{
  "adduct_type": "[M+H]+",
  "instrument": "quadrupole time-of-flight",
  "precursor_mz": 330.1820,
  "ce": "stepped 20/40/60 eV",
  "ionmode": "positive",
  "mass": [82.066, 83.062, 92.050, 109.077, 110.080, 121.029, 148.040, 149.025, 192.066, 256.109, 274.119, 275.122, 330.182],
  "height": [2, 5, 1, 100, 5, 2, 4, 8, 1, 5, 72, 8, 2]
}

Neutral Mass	329.1739
Formula	C18H23N3O3
Rdbe	9
Smiles	Cc1nn(C(C)(C)C)cc1C(C)NC(=O)c1cccc(C(=O)O)c1
